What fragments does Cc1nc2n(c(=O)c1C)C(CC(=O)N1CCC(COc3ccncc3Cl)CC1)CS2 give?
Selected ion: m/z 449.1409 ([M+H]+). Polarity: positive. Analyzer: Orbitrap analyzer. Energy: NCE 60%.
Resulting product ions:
n,Mass,RelativeIntensity,ion
1,195.059,999,C9H11N2OS+
2,136.076,465,C8H10NO+
3,164.107,383,C10H14NO+
4,223.053,372,C10H11N2O2S+
5,98.096,102,C6H12N+
6,135.068,95,
7,181.043,68,C8H9N2OS+
8,130.005,64,C5H5ClNO+
9,162.079,52,
10,190.074,44,
11,96.044,39,C5H6NO+
12,136.112,27,C9H14N+
13,140.016,26,C6H6NOS+
14,54.034,26,C3H4N+
15,265.110,21,C14H18ClN2O+
16,157.043,21,C6H9N2OS+
